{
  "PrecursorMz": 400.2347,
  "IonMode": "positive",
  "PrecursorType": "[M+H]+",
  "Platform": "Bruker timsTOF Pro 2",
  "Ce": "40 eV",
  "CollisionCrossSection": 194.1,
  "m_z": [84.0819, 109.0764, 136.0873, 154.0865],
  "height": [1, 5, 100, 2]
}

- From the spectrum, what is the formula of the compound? C21H29N5O3
- Inferred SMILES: COc1cc(NC2CCN(C(=O)C3NCCc4c3cnn4C)CC2)cc(OC)c1
